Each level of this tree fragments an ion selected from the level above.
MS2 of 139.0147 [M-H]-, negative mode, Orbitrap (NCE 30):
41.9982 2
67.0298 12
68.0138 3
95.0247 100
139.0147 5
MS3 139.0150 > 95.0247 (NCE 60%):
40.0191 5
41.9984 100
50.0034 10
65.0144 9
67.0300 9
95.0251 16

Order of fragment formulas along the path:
C5H3N2O3- -(CO2)-> C4H3N2O-
Question: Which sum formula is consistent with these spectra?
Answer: C5H4N2O3
Question: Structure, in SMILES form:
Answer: O=C(O)c1c[nH]c(=O)cn1
